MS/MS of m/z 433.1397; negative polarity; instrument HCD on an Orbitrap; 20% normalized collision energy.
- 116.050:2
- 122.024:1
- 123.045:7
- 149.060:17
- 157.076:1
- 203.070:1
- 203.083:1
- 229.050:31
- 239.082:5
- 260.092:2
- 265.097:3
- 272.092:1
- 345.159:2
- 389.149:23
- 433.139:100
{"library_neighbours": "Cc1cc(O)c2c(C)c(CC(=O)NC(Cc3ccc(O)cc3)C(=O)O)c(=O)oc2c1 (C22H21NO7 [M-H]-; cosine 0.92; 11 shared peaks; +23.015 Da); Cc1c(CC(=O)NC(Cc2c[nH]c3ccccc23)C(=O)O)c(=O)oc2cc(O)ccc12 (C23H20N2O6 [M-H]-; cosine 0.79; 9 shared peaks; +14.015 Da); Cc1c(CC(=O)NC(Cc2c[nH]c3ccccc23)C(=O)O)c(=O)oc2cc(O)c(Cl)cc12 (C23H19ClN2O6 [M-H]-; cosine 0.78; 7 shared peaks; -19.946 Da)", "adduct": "[M-H]-", "formula": "C24H22N2O6", "precursor_ion": "C24H21N2O6-", "fragments": "389.149 C23H21N2O4-; 229.050 C13H9O4-; 149.060 C9H9O2-", "neutral_losses": "CO2 (carbon dioxide) to 389.149", "class": "Organic acids and derivatives / Carboxylic acids and derivatives", "smiles": "Cc1cc(O)c2c(C)c(CC(=O)NC(Cc3c[nH]c4ccccc34)C(=O)O)c(=O)oc2c1"}
